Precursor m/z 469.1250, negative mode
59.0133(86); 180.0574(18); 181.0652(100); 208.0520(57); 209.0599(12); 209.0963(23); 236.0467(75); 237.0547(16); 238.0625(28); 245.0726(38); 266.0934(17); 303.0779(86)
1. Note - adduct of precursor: [M+HCOO]-
2. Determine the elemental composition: C21H25ClO7
3. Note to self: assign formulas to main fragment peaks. 303.0779 C17H16ClO3-, 181.0652 C13H9O-, 59.0133 C2H3O2-
4. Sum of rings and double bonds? 9
5. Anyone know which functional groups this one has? alcohol; benzene ring; aryl chloride
6. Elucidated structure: CCOc1ccc(Cc2cc(C3(O)OC(CO)C(O)C(O)C3O)ccc2Cl)cc1
7. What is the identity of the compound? Dapagliflozin impurity
8. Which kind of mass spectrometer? Orbitrap ID-X
9. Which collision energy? NCE 60%
